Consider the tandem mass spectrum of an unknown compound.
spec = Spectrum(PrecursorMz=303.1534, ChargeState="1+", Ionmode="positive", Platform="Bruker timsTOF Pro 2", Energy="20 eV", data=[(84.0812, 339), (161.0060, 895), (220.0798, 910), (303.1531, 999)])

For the [M+H]+ case the neutral comes to 303.1534 - 1.0073 = 302.1461 Da.
Accurate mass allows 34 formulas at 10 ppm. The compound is C17H22N2OS (+2.8 ppm, 8 rings plus double bonds).
Fragment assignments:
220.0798 C12H14NOS+, loss of C5H9N
161.0060 C9H5OS+, loss of C8H18N2
84.0812 C5H10N+, loss of C12H13NOS; tetrahydropyridinium (piperidine type)
Fragment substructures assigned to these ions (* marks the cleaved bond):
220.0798 *N(CCC)C(=O)c1ccc2sccc2c1
161.0060 *C(=O)c1ccc2sccc2c1
84.0812 *C1CCNCC1
It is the C17H22N2OS compound drawn as CCCN(C(=O)c1ccc2sccc2c1)C1CCNCC1.
